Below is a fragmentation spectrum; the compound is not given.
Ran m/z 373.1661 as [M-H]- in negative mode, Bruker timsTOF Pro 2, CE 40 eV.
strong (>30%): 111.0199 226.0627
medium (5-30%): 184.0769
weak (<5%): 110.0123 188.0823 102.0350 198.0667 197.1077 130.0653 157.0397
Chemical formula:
C22H22N4O2
What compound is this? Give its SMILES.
N#Cc1cccc(CNC(=O)CN2CC(=O)Nc3cccc4c3C2CCC4)c1
